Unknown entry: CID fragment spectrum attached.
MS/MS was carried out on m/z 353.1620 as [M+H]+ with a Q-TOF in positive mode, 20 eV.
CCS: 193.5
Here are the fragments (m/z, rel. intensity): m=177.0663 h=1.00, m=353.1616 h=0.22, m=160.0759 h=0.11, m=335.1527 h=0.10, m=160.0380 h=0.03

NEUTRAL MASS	352.1535
FORMULA	C19H20N4O3
SMILES	NC(=O)NCc1ccc(C(=O)NC2CCN(c3ccccc3)C2=O)cc1
